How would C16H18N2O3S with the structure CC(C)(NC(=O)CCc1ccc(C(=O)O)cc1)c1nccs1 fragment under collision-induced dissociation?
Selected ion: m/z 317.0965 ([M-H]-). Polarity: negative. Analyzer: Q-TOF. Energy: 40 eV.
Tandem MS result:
83.9922   18% <C3H2NS->
100.0230   7%
103.0556   5% <C8H7->
107.0619   19%
124.0223   5% <C6H6NS->
125.0172   5% <C5H5N2S->
126.0254   56% <C5H6N2S->
130.0658   5% <C9H8N->
131.0500   8% <C9H7O->
141.0488   100% <C6H9N2S->
148.0361   11%
148.0767   25% <C9H10NO->
161.0430   11%
172.0750   11% <C11H10NO->
187.0869   16%
206.0636   10%
215.0773   24%
227.1176   5%
246.0965   9%
273.1070   38% <C15H17N2OS->
CCS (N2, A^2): 173.4
